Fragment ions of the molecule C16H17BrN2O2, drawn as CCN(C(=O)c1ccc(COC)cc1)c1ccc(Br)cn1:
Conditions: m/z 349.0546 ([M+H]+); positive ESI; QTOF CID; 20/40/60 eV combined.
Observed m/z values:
<5% at m/z 118.0421.
5-30% at m/z 117.0583	121.0659.
>30% at m/z 89.0398	148.0769	149.0615	176.1078	349.0554.
Ion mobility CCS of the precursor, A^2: 176.6
